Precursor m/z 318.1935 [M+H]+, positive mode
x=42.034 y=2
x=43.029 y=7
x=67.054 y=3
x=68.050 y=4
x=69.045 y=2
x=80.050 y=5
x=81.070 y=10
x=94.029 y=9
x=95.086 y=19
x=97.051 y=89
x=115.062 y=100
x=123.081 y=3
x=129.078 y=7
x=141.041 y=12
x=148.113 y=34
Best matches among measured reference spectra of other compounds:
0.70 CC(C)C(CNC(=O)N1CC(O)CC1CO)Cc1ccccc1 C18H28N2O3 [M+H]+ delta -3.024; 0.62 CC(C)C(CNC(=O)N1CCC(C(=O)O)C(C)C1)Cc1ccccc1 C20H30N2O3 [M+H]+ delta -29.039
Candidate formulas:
C13H24FN5O3 (-0.3 ppm), C16H23N5O2 (+3.3 ppm), C16H31NOS2 (+4.8 ppm); 8 CHNOPSFCl formulas within 5 ppm
So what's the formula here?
C16H23N5O2
Propose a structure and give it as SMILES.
COCc1nc(NC(=O)CC2(n3cccc3)CCCCC2)n[nH]1
Which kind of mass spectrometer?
Orbitrap ID-X
Energy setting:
NCE 60
